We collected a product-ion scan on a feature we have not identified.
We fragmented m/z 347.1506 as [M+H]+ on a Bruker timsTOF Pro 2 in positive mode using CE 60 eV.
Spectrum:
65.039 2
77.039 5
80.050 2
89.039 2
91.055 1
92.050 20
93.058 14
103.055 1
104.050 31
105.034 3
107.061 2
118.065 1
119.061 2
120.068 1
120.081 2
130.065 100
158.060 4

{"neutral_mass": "346.1430", "precursor_ion": "C20H19N4O2+", "fragments": "130.065 C9H8N+; 104.050 C7H6N+; 92.050 C6H6N+", "diagnostic_ions": "77.039 = phenyl", "formula": "C20H18N4O2", "rdbe": "14", "groups": "amide, nitrile, benzene ring, pyridine", "smiles": "Cc1nc(-c2ccccc2)oc1C(=O)N(CCC#N)Cc1cccnc1"}
